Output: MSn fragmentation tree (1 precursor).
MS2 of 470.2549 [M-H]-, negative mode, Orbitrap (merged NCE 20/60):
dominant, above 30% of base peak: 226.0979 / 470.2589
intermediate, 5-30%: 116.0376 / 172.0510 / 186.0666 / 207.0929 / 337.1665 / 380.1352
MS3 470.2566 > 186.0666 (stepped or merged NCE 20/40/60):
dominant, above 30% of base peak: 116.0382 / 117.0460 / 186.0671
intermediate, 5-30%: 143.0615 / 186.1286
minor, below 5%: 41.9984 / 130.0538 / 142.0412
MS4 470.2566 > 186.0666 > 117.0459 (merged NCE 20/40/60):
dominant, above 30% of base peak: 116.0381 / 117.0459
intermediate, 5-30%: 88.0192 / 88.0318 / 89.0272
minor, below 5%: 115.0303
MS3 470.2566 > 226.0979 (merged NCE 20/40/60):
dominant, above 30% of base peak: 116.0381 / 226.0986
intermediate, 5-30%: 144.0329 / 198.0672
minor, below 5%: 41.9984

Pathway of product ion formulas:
C28H32N5O2- -(C18H24N2O)-> C10H8N3O- -(C3H3NO)-> C7H5N2-
C28H32N5O2- -(C15H20N2O)-> C13H12N3O-
1. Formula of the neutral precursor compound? C28H33N5O2
2. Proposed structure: CC1Cc2ccccc2N1C1CCN(C(=O)C2CCCN(C(=O)c3ccc4[nH]ncc4c3)C2)CC1
